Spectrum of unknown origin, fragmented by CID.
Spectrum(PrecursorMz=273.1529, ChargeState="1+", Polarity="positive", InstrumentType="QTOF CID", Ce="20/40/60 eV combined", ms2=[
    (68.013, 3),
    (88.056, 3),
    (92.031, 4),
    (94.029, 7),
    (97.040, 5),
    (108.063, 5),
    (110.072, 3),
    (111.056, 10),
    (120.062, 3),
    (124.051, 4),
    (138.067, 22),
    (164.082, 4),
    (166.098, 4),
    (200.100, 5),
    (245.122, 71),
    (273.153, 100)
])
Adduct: [M+H]+
So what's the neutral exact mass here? 272.1449
The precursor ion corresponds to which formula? C12H19F2N4O+
Which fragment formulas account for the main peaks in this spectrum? 245.122 C10H15F2N4O+, 138.067 C6H8N3O+, 111.056 C5H7N2O+, 108.063 C4H8F2N+, 94.029 C5H4NO+
So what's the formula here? C12H18F2N4O
Index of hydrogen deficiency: 5
What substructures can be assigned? tertiary amine, aniline nitrogen, piperazine, pyrimidine
Suggested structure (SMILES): CCOc1cc(N2CCN(CC(F)F)CC2)ncn1
